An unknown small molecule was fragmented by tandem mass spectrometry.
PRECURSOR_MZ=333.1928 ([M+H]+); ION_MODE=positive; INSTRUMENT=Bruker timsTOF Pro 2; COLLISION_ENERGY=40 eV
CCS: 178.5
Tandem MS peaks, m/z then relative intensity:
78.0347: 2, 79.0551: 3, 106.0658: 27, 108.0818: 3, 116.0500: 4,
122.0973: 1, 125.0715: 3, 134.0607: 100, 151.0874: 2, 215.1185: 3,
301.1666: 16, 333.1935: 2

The [M+H]+ assignment implies a neutral mass of 333.1928 - 1.0073 = 332.1855 Da.
How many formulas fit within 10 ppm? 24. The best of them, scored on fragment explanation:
C17H24N4O3 +2.1 ppm, 100%
C11H25N8O2P +5.2 ppm, 98%
C10H21FN10O2 +6.7 ppm, 98%
Final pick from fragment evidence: C17H24N4O3, at +2.1 ppm, RDBE 8.
Can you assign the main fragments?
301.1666 C16H21N4O2+, loss of methanol (CH4O)
215.1185 C13H15N2O+, loss of C4H10N2O2
134.0607 C8H8NO+, loss of C9H17N3O2
116.0500 C8H6N+, loss of C9H19N3O3
108.0818 C7H10N+, loss of C10H15N3O3
106.0658 C7H8N+, loss of C10H17N3O3
We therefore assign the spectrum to c1(C(=O)N2CCC3C(C2)NC(=O)N3CCOC)ccncc1CC, a compound of formula C17H24N4O3.
